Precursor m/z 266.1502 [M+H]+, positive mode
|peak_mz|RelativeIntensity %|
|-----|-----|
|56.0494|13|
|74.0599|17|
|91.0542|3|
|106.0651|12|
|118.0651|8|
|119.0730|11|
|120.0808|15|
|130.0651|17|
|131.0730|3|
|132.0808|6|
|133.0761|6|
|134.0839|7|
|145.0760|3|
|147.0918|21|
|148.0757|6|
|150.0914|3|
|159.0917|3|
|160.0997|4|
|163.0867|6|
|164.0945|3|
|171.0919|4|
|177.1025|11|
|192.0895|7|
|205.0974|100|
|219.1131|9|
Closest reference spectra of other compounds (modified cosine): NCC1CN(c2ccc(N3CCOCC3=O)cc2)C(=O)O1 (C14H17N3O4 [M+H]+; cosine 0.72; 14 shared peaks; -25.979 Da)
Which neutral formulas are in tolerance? C13H19N3O3 (+1.1 ppm), C11H21F2N3S (+1.9 ppm), C10H20FN3O4 (-3.2 ppm), C8H20ClN7O (+4.3 ppm), C7H20N7O2P (+5.0 ppm)
What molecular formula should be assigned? C13H19N3O3
Assign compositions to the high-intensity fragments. 205.0974 C11H13N2O2+; 147.0918 C9H11N2+; 74.0599 C3H8NO+
Report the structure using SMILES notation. NCC(O)CNc1ccc(N2CCOCC2=O)cc1
Instrument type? Orbitrap ID-X
CE: NCE 60%
